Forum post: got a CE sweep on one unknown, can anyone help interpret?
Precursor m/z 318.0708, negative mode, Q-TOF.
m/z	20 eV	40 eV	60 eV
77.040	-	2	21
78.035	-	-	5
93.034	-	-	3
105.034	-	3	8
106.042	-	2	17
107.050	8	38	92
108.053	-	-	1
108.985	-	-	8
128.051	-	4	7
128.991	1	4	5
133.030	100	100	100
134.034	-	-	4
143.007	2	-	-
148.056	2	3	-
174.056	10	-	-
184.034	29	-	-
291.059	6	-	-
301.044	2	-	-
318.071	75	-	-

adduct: [M-H]-
fragments: 184.034 C9H8ClFN-, 174.056 C10H8NO2-, 133.030 C8H5O2-, 107.050 C7H7O-, 77.040 C6H5-
formula: C17H15ClFNO2
smiles: C1(NC(=O)Cc2ccccc2O)CC1c1ccc(Cl)c(F)c1
